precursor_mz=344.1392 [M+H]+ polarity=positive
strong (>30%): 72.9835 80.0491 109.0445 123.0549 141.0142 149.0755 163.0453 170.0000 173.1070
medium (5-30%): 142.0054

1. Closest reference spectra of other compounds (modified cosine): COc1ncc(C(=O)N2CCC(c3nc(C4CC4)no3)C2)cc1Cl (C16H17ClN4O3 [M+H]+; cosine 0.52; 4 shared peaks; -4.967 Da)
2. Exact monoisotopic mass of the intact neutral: 343.1332
3. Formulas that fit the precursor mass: C11H23FN3O6P (+3.1 ppm), C18H18FN3O3 (-3.8 ppm), C10H19F2N5O6 (+4.6 ppm); 30 CHNOPSFCl formulas within 5 ppm
4. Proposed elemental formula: C18H18FN3O3
5. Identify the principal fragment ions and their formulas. 123.0549 C6H7N2O+; 109.0445 C7H6F+; 80.0491 C5H6N+
6. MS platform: Orbitrap ID-X
7. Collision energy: NCE 60%
